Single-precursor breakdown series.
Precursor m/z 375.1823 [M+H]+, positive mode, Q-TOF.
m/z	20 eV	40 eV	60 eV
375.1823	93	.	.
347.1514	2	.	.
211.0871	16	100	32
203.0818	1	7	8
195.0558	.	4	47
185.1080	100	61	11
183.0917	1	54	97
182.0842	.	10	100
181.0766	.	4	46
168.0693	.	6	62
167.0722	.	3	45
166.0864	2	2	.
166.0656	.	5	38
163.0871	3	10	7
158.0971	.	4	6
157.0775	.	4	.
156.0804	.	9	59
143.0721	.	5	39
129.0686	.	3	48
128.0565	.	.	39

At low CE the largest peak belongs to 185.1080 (C12H13N2+); by high CE, 182.0842 (C12H10N2+) is largest.
Major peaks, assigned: 211.0871 C13H11N2O+, 195.0558 C12H7N2O+, 185.1080 C12H13N2+, 183.0917 C12H11N2+, 182.0842 C12H10N2+, 181.0766 C12H9N2+, 168.0693 C11H8N2+, 167.0722 C12H9N+
Empirical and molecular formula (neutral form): C22H22N4O2
2D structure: c1c(NC(=O)c2cnn(-c3ccccc3)c2C2CC2)ccc2c1N(C)CCO2
